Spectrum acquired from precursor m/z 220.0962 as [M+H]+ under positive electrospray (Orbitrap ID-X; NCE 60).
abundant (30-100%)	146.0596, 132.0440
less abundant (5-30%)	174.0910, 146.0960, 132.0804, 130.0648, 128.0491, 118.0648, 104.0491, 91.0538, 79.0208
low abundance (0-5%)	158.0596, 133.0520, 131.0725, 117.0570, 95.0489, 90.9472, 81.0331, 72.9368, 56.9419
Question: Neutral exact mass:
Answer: 219.0895
Question: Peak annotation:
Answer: 174.0910 C11H12NO+; 146.0960 C10H12N+; 146.0596 C9H8NO+; 132.0440 C8H6NO+; 130.0648 C9H8N+; 128.0491 C9H6N+; 118.0648 C8H8N+; 104.0491 C7H6N+
Question: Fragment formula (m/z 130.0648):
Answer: C9H8N+
Question: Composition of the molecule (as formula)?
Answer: C12H13NO3
Question: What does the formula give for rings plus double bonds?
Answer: 7
Question: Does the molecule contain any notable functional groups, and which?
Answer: carboxylic acid; lactam; benzene ring
Question: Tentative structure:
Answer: O=C(O)CCC1Cc2ccccc2NC1=O
